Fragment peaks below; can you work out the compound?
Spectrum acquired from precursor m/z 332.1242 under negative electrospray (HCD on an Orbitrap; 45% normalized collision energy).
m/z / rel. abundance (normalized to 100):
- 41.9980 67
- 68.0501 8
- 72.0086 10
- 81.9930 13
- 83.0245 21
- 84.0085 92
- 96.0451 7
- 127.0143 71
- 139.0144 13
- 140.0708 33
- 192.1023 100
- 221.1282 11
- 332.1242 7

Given [M-H]-, one obtains M = 332.1242 + 1.0073 = 333.1315 Da.
How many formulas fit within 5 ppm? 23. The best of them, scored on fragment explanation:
C10H20N7O4P +0.1 ppm, 100%
C11H20ClN7O3 -0.4 ppm, 100%
C14H21F2N3O2S -2.3 ppm, 100%
C16H19N3O5 -3.0 ppm, 100%
C14H18F3N3O3 +4.4 ppm, 100%
Parsimony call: C16H19N3O5 (-3.0 ppm, RDBE 9) beats C10H20N7O4P, which covers the fragments equally but needs more heteroatom kinds.
Which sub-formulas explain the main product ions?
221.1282 C12H17N2O2-, loss of C4HNO3
192.1023 C11H14NO2-, loss of C5H4N2O3
140.0708 C7H10NO2-, loss of C9H8N2O3
139.0144 C5H3N2O3-, loss of C11H15NO2
127.0143 C4H3N2O3-, loss of C12H15NO2
84.0085 C3H2NO2-, loss of C13H16N2O3
83.0245 C3H3N2O-, loss of C13H15NO4
81.9930 C3NO2-, loss of C13H18N2O3
41.9980 CNO-, loss of C15H18N2O4; cyanate
Suggested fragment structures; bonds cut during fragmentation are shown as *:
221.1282 *N1CC2C(C1)C2NC(=O)C1CC2CCC1O2
140.0708 *NC(=O)C1CC2CCC1O2
127.0143 *N(*)C(=O)c1coc(=O)[nH]1
84.0085 *c1coc(=O)[nH]1
ID: O=C(NC1C2CN(C(=O)c3coc(=O)[nH]3)CC21)C1CC2CCC1O2  FORMULA: C16H19N3O5
